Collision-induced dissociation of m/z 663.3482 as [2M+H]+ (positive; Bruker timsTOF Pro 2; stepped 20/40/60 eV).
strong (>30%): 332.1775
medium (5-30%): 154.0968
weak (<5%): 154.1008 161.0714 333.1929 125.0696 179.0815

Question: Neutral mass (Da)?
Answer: 331.1696
Question: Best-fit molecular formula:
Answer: C18H22FN3O2
Question: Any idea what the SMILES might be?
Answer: C1CN(C(=O)CC(C)Cc2cccc(F)c2)Cc2c1c(O)nn2C
Question: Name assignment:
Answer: 4-(3-fluorophenyl)-1-{3-hydroxy-1-methyl-1H,4H,5H,6H,7H-pyrazolo[3,4-c]pyridin-6-yl}-3-methylbutan-1-one
